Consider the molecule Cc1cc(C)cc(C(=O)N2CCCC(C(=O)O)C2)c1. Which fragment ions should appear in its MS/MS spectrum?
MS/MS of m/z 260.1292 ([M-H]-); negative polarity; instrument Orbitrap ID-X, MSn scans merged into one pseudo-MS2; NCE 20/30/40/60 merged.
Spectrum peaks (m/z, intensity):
m/z 41.9983 ... 0.48 | 105.0708 ... 0.11 | 130.0659 ... 0.02 | 148.0765 ... 0.38 | 216.1388 ... 1.00 | 260.1286 ... 0.59.
